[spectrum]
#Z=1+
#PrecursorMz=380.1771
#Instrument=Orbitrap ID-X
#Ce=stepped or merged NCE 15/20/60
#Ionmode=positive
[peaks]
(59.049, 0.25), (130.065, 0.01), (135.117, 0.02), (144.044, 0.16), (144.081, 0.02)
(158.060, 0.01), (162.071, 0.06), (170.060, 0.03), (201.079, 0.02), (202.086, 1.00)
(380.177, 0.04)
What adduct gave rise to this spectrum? [M+H]+
What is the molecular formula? C22H22FN3O2
Structure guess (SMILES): COCCn1cc(C(=O)NCCc2c[nH]c3ccc(F)cc23)c2ccccc21
Give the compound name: N-[2-(5-fluoro-1H-indol-3-yl)ethyl]-1-(2-methoxyethyl)-1H-indole-3-carboxamide
